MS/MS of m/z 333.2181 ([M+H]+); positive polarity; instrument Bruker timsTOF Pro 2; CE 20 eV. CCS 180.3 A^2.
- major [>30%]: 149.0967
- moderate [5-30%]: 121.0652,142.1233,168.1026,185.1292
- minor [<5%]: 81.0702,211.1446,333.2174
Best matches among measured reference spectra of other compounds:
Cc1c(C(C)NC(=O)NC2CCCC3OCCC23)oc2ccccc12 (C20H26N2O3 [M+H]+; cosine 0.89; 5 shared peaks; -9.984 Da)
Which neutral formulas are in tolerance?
C16H29FN2O4 (-0.9 ppm), C19H28N2O3 (+2.5 ppm), C17H30F2N2S (+3.2 ppm), C17H27F3N2O (+9.9 ppm); 19 CHNOPSFCl formulas within 10 ppm
Formula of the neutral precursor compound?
C19H28N2O3
Product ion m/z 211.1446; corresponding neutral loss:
C8H10O
SMILES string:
CCOc1ccccc1C(C)NC(=O)N1CCOCC2(CCC2)C1
